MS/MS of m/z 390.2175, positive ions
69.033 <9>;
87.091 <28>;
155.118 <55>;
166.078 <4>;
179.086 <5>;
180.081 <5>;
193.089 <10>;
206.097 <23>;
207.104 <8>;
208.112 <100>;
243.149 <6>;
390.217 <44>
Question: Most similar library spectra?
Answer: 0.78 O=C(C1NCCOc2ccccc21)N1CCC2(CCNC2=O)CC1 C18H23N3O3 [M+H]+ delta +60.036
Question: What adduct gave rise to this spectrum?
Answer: [M+H]+
Question: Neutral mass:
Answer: 389.2103
Question: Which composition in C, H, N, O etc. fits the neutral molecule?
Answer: C24H27N3O2
Question: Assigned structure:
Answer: c1cccc(C(C(=O)N2CCN(C(=O)C3CC3)CC2)N2CCc3ccccc32)c1
Question: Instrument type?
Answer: Orbitrap ID-X
Question: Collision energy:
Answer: NCE 20/30/60 merged
